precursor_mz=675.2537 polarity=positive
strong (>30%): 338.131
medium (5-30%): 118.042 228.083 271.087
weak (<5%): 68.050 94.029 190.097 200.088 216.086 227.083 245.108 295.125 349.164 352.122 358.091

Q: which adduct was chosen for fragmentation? [2M+H]+
State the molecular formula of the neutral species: C19H16FN3O2
Assigned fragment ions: 271.087 C15H12FN2O2+, 245.108 C14H14FN2O+, 68.050 C4H6N+
Structure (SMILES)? O=C(Nc1ccc(F)cc1)c1ccc(CNC(=O)c2ccc[nH]2)cc1
Instrument: Bruker timsTOF Pro 2
Energy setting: stepped 20/40/60 eV
Collision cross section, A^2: 253.3
